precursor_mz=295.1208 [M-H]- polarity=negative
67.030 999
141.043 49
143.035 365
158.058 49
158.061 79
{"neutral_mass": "296.1273", "candidate_formulas": "C13H17FN4O3 (-1.3 ppm), C16H16N4O2 (+2.5 ppm), C11H17ClN8 (+5.4 ppm), C9H21FN6S2 (+9.3 ppm), C10H21ClN4O4 (+9.9 ppm); 30 CHNOPSFCl formulas within 10 ppm", "formula": "C16H16N4O2", "fragments": "158.061 C10H8NO-; 67.030 C3H3N2-", "smiles": "COc1cc(CNC(=O)Cn2cccn2)c2ccccc2n1", "name": "N-[(2-methoxyquinolin-4-yl)methyl]-2-(1H-pyrazol-1-yl)acetamide", "instrument": "Bruker timsTOF Pro 2", "collision_energy": "60 eV", "ccs": "174.4"}
